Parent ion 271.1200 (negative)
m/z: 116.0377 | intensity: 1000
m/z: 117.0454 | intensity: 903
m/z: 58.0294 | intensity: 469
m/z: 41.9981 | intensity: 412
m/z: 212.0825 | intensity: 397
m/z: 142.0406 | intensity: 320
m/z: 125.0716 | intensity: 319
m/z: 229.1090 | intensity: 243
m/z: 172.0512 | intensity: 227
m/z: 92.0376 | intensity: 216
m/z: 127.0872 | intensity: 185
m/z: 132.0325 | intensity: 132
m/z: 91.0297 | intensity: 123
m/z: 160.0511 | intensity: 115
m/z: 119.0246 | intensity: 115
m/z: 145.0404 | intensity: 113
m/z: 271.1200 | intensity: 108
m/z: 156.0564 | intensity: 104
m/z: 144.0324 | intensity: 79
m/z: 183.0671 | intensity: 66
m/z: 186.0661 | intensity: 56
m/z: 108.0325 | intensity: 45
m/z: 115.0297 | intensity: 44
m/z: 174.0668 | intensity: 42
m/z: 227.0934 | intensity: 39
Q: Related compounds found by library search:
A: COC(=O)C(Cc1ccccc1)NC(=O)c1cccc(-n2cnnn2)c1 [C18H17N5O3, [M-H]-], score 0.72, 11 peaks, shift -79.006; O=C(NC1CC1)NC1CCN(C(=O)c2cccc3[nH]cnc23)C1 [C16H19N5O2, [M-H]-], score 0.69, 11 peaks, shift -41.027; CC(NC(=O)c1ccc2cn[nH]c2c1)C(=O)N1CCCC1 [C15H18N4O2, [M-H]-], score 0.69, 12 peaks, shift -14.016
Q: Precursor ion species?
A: [M-H]-
Q: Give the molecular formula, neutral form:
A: C14H16N4O2
Q: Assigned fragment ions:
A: 212.0825 C12H10N3O-, 117.0454 C7H5N2-, 116.0377 C7H4N2-, 58.0294 C2H4NO-, 41.9981 CNO-
Q: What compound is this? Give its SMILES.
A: CC(=O)NC1CCN(C(=O)c2ccc3nc[nH]c3c2)C1
Q: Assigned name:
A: N-[1-(1H-1,3-benzodiazole-5-carbonyl)pyrrolidin-3-yl]acetamide
Q: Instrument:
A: Orbitrap ID-X
Q: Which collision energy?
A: NCE 60
